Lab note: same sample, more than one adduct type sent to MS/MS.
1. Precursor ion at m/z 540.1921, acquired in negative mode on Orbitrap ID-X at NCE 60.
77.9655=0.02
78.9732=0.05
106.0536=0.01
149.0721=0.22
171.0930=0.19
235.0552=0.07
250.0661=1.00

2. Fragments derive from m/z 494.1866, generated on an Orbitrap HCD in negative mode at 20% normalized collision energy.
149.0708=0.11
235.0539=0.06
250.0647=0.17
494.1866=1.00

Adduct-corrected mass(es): 495.1939 from 540.1921 as [M+HCOO]-; 495.1939 from 494.1866 as [M-H]-.
FORMULA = C25H29N5O4S
FRAGMENTS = from the [M-H]- precursor, 250.0647 C11H12N3O2S-, 235.0539 C11H11N2O2S-
SMILES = CC(=O)Nc1ccc(NC(=O)C2CCN(S(=O)(=O)c3c(C)nn(-c4ccccc4)c3C)CC2)cc1
NAME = 1-[(3,5-DIMETHYL-1-PHENYL-1H-PYRAZOL-4-YL)SULFONYL]-N-(4-ACETAMIDOPHENYL)PIPERIDINE-4-CARBOXAMIDE
